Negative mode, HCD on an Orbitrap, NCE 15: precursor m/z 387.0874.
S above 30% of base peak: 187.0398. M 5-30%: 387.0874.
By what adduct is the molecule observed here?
[M-H]-
Neutral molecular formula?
C23H16O6
Give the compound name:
Pamoic acid
SMILES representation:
O=C(O)c1cc2ccccc2c(Cc2c(O)c(C(=O)O)cc3ccccc23)c1O
